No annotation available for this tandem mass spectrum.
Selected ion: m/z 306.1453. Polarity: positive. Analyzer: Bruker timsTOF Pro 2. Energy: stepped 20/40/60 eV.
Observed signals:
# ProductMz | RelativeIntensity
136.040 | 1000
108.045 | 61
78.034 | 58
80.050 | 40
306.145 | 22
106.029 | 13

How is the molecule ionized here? [M+H]+. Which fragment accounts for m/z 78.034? C5H4N+. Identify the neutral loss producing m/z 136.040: C8H14N2O2. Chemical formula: C15H19N3O4. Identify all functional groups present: amide, imide, pyridine. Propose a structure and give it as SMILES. CCCN(C(=O)c1cccn(C)c1=O)C1CC(=O)N(C)C1=O.
